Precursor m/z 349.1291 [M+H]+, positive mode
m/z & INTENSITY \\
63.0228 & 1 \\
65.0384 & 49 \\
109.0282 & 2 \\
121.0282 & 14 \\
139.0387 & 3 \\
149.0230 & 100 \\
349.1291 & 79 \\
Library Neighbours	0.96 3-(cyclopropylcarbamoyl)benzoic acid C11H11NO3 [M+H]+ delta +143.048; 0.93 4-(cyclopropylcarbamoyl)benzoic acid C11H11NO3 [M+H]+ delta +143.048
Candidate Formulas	C19H16N4O3 (-1.2 ppm), C18H20O7 (+2.6 ppm), C16H25FO3S2 (-3.1 ppm), C10H24N2O9S (+4.5 ppm); 46 CHNOPSFCl formulas within 5 ppm
Formula	C19H16N4O3
Name	1,3-benzodioxol-5-yl[3-phenyl-5,6-dihydro[1,2,4]triazolo[4,3-a]pyrazin-7(8H)-yl]methanone
Smiles	O=C(c1ccc2c(c1)OCO2)N1CCn2c(nnc2-c2ccccc2)C1
Instrument	Orbitrap ID-X, MSn scans merged into one pseudo-MS2
Collision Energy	merged NCE 20/40/45/60
